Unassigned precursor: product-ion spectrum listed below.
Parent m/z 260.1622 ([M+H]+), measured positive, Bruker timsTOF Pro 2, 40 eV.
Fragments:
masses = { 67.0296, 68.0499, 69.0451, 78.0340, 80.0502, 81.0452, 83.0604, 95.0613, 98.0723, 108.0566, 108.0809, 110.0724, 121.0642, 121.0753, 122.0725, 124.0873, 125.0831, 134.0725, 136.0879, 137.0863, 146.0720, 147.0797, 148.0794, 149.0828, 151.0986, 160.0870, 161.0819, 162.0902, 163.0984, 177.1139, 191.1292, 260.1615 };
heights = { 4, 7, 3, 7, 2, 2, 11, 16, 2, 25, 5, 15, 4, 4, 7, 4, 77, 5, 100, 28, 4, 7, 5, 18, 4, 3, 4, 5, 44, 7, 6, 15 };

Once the [M+H]+ adduct is accounted for, M = 260.1622 - 1.0073 = 259.1549 Da.
Tolerance 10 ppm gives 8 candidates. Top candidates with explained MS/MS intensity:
C12H17N7 +1.5 ppm, 92%
C9H18FN7O -2.9 ppm, 74%
C11H21N3O4 +6.6 ppm, 53%
C6H19F2N7O2 -7.4 ppm, 37%
C16H21NO2 -8.9 ppm, 82%
Discriminating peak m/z 95.0613: C12H17N7 explains as C5H7N2+; C16H21NO2 has no candidate.
Of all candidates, C12H17N7 explains the product ions best (+1.5 ppm, RDBE 8).
Consistent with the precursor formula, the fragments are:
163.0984 C8H11N4+, loss of C4H7N3
149.0828 C7H9N4+, loss of C5H9N3
136.0879 C7H10N3+, loss of C5H8N4
125.0831 C5H9N4+, loss of C7H9N3
108.0566 C5H6N3+, loss of C7H12N4
Candidate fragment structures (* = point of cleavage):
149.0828 *NC1CCc2nc(C)nn2C1
136.0879 *C1CCc2nc(C)nn2C1
125.0831 *Nc1cc(C)nc(N)n1
108.0566 *c1cc(C)nc(N)n1
Which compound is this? 6-methyl-N4-{2-methyl-5H,6H,7H,8H-[1,2,4]triazolo[1,5-a]pyridin-6-yl}pyrimidine-2,4-diamine, C12H17N7, SMILES Cc1cc(NC2CCc3nc(C)nn3C2)nc(N)n1.
